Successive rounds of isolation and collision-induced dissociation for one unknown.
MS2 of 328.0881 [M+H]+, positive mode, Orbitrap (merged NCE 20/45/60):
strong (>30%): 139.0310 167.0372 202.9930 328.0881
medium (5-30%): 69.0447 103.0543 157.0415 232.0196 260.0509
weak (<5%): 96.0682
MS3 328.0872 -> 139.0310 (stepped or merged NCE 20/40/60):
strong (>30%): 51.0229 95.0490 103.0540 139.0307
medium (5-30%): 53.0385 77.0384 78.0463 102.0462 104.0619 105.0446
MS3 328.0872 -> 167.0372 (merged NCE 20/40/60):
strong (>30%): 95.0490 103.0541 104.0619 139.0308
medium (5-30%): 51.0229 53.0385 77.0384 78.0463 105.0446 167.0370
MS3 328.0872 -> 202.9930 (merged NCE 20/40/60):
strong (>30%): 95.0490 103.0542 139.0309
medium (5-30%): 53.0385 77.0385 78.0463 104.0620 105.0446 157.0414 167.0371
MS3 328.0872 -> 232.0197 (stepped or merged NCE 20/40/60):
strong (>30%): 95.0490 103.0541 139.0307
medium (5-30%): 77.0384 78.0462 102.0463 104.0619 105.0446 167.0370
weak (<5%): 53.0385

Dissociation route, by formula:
C14H19ClN3O2S+ -(C6H11N3O2S)-> C8H8Cl+
C14H19ClN3O2S+ -(C6H11N3)-> C8H8ClO2S+
C14H19ClN3O2S+ -(C5H8N2)-> C9H11ClNO2S+
{"formula": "C14H18ClN3O2S", "smiles": "Cc1cc(S(=O)(=O)NCCCn2ccnc2)c(C)cc1Cl"}
